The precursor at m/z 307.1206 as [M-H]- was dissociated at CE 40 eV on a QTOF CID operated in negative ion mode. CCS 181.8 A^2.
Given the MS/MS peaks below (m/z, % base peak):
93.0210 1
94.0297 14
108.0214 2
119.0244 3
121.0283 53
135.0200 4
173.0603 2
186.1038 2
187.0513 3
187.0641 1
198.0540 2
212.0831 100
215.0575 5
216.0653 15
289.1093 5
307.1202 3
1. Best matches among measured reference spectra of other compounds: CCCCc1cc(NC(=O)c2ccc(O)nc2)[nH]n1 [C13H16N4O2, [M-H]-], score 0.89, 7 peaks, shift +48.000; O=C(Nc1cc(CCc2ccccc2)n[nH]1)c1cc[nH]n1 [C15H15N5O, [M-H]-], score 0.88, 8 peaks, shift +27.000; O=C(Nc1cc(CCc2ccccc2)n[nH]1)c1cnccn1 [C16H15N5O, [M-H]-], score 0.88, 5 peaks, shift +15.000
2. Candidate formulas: C10H16N10S (-0.4 ppm), C10H21F4N2O2P (+0.6 ppm), C17H16N4O2 (+1.8 ppm), C14H20ClF3N2 (+3.8 ppm), C12H14F2N8 (-10.0 ppm); 36 CHNOPSFCl formulas within 10 ppm
3. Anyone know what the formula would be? C17H16N4O2
4. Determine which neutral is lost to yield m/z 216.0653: C7H7
5. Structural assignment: c1(C(=O)Nc2cc(CCc3ccccc3)n[nH]2)ccc(O)nc1
